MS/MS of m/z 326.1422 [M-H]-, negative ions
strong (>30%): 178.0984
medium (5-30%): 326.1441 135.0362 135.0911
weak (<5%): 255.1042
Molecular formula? C17H18FN5O
Top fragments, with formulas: 178.0984 C9H12N3O-; 135.0911 C8H11N2-; 135.0362 C7H4FN2-
Which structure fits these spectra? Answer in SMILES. Cc1c(C2CN(c3ccc(F)cc3C#N)CC2C(N)=O)cnn1C
Which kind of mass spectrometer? Bruker timsTOF Pro 2
Energy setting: 20 eV
Collision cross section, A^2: 180.4
